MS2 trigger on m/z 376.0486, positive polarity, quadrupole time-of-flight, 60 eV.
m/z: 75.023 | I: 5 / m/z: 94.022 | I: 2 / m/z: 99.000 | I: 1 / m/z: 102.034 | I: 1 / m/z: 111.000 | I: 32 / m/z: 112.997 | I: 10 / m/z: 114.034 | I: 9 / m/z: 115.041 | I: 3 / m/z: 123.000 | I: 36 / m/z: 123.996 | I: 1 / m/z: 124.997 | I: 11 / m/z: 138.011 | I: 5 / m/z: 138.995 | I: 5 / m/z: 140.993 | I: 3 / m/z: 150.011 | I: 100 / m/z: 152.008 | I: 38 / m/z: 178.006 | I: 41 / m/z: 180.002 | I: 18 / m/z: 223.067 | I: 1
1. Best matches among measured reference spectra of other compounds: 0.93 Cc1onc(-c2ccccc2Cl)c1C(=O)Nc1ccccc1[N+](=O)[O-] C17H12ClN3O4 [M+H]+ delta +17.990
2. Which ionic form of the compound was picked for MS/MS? [M+H]+
3. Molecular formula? C17H11ClFN3O4
4. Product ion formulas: 150.011 C8H5ClN+, 111.000 C6H4Cl+, 75.023 C6H3+
5. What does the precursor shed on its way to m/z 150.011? C9H7FN2O4
6. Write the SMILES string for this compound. c1ccc(-c2noc(C)c2C(=O)Nc2cc([N+](=O)[O-])ccc2F)c(Cl)c1
